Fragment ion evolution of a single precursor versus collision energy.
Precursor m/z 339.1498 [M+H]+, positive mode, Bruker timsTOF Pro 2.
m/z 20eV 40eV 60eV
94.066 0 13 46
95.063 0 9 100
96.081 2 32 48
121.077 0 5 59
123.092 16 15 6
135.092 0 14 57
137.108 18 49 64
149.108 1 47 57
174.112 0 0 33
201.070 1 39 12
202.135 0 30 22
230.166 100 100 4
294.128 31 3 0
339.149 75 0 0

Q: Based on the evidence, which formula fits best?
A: C15H22N4O3S
Q: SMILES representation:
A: Cn1nc2c(c1S(=O)(=O)N1CCCC3CC31C(N)=O)CCCC2
